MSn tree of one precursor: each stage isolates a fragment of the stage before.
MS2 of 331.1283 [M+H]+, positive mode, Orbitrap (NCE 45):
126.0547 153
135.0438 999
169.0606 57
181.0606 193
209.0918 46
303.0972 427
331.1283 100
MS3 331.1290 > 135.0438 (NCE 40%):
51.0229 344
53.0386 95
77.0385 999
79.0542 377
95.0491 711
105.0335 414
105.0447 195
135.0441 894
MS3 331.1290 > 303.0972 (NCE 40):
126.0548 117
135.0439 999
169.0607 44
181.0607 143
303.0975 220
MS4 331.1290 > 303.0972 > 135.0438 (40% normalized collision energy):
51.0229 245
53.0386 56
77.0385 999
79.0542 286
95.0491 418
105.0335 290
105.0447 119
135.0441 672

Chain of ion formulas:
C17H19N2O5+ -(C9H12N2O3)-> C8H7O2+
C17H19N2O5+ -(C2H4)-> C15H15N2O5+ -(C7H8N2O3)-> C8H7O2+
{"formula": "C17H18N2O5", "smiles": "CCOc1cn(C)c(C(=O)NCc2ccc3c(c2)OCO3)cc1=O"}
